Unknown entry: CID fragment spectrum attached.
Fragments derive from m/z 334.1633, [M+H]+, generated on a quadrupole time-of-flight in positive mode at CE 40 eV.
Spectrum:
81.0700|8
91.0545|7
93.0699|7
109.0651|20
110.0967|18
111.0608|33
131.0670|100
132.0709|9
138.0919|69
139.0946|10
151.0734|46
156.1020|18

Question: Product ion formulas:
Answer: 156.1020 C8H14NO2+, 151.0734 C7H10F3+, 131.0670 C7H9F2+, 111.0608 C7H8F+, 109.0651 C7H9O+
Question: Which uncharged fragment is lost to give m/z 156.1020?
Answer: C8H9F3O
Question: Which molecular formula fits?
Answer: C16H22F3NO3
Question: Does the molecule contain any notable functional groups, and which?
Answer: carboxylic acid, amide, piperidine, trifluoromethyl
Question: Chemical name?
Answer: 6-[3-(trifluoromethyl)cyclohexanecarbonyl]-6-azaspiro[2.5]octane-1-carboxylic acid
Question: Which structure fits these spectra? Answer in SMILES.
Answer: O=C(O)C1CC12CCN(C(=O)C1CCCC(C(F)(F)F)C1)CC2
